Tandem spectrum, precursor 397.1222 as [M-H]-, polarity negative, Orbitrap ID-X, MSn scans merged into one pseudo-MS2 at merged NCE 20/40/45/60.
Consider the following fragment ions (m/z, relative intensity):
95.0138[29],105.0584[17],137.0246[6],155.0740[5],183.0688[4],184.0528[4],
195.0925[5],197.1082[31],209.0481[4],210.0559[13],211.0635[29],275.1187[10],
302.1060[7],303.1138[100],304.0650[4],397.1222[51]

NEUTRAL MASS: 398.1300
FRAGMENTS: 304.0650 C15H14NO4S-, 197.1082 C13H13N2-, 195.0925 C13H11N2-, 105.0584 C7H7N-
FORMULA: C21H22N2O4S
SMILES: c1cc(CCc2ccccn2)cc(NS(=O)(=O)c2cc(OC)ccc2OC)c1
